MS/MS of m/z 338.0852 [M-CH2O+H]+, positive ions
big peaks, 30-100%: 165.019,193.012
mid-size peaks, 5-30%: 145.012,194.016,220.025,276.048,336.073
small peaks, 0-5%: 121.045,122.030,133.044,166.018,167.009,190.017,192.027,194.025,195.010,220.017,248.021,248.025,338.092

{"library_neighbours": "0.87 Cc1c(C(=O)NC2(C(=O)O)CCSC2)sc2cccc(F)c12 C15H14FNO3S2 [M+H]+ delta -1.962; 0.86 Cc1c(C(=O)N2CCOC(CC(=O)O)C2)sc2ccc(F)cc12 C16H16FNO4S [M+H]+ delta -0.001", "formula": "C17H18FNO5S", "rdbe": "9", "smiles": "COCc1c(C(=O)NC2(C(=O)OC)CCOC2)sc2cccc(F)c12", "instrument": "Bruker timsTOF Pro 2", "collision_energy": "stepped 20/40/60 eV", "ccs": "172.2"}
